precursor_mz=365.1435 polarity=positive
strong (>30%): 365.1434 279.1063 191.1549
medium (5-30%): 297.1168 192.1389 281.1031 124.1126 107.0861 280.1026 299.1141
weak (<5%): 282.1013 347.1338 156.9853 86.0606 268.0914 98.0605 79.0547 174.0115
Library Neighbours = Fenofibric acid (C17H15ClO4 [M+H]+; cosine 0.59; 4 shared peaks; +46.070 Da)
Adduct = [M+H]+
Formula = C19H22ClFN2O2
Rdbe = 9
Smiles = C1CCC12CC(CNC(=O)c1ccc(F)c(Cl)c1)N(C(=O)C1CC1)C2
Instrument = Bruker timsTOF Pro 2
Collision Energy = 20 eV
Ccs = 191.0
